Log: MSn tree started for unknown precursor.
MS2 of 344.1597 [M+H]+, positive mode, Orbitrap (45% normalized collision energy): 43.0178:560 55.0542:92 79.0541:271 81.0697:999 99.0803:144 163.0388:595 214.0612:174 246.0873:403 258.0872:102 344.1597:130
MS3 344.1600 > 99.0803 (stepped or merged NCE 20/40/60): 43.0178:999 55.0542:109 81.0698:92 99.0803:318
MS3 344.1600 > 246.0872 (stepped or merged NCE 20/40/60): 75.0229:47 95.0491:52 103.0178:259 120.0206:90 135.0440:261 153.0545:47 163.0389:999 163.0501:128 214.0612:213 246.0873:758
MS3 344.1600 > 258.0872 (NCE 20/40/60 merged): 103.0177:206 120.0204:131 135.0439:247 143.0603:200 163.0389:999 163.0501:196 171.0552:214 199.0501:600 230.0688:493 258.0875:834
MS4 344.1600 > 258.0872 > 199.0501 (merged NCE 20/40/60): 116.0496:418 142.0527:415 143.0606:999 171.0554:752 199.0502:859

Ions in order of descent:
C18H22N3O4+ -(C12H11N3O3)-> C6H11O+
C18H22N3O4+ -(C6H10O)-> C12H12N3O3+
C18H22N3O4+ -(C5H10O)-> C13H12N3O3+ -(C2H5NO)-> C11H7N2O2+
Formula: C18H21N3O4
Smiles: COC(=O)c1ccc(C(=O)Nc2cnn(CC3CCCCO3)c2)cc1
